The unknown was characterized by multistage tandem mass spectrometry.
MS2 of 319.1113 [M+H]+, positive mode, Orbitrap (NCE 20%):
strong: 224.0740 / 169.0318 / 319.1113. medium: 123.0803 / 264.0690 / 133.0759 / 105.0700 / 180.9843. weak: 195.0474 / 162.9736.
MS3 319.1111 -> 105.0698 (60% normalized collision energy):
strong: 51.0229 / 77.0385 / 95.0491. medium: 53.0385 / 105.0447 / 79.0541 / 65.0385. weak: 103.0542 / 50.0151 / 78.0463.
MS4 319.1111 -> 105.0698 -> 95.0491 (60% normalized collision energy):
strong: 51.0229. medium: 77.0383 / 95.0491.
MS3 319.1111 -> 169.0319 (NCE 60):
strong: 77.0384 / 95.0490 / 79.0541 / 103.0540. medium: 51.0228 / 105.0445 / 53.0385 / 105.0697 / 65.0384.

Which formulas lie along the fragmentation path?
C16H19N2O3S+ -(C8H10N2O3S)-> C8H9+
C16H19N2O3S+ -(C8H10N2O)-> C8H9O2S+
Formula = C16H18N2O3S
Smiles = Cc1ccc(C)c(S(=O)(=O)N2CC(Oc3ccncc3)C2)c1
